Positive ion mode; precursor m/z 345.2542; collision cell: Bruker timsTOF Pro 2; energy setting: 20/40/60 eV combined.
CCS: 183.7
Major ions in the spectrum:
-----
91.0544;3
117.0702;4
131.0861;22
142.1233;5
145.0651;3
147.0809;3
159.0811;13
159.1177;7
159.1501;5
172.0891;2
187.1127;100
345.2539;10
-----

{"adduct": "[M+H]+", "neutral_mass": "344.2464", "diagnostic_ions": "91.0544 = benzyl/tropylium", "formula": "C21H32N2O2", "rdbe": "7", "smiles": "CN(C)C1(CNC2CCCOc3cc4c(cc32)CCC4)CCOCC1"}
